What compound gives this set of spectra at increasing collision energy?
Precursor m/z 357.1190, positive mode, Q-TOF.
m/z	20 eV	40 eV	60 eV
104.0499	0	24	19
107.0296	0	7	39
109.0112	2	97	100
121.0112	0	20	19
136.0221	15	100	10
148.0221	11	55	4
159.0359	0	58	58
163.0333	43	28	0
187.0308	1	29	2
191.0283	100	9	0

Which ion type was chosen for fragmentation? [M+H]+. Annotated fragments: 187.0308 C10H4FN2O+, 159.0359 C9H4FN2+, 136.0221 C7H6NS+, 121.0112 C7H5S+, 109.0112 C6H5S+. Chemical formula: C18H17FN4OS. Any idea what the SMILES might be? CN(C)C(CNc1oc(-c2ccccc2F)nc1C#N)c1cccs1. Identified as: 5-{[2-(dimethylamino)-2-(thiophen-2-yl)ethyl]amino}-2-(2-fluorophenyl)-1,3-oxazole-4-carbonitrile.
